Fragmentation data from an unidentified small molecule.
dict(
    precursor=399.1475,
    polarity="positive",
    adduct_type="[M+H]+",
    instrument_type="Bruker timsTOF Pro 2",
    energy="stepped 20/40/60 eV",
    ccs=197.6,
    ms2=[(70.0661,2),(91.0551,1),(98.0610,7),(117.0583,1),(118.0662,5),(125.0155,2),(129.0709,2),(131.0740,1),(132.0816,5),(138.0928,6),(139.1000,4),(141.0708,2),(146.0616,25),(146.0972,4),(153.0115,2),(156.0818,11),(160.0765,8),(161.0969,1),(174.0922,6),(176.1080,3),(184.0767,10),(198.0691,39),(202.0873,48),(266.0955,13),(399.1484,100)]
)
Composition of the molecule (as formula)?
C22H23ClN2O3
SMILES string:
O=C1Cc2cc(CCCC(=O)N3CCC(Oc4cccc(Cl)c4)C3)ccc2N1
Which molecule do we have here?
5-{4-[(3R)-3-(3-chlorophenoxy)pyrrolidin-1-yl]-4-oxobutyl}-2,3-dihydro-1H-indol-2-one
